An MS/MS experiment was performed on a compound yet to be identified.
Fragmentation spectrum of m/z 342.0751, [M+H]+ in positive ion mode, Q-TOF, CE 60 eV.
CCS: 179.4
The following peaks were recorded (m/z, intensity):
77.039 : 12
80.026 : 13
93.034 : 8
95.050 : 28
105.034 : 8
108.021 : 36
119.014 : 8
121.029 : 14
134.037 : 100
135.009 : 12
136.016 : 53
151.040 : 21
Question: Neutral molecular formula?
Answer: C13H15N3O6S
Question: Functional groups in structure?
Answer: carboxylic acid, methoxy, sulfonamide, benzene ring
Question: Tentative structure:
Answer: COc1cc(S(=O)(=O)NCCc2nc(C)no2)ccc1C(=O)O
Question: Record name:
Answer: 2-methoxy-4-{[2-(3-methyl-1,2,4-oxadiazol-5-yl)ethyl]sulfamoyl}benzoic acid
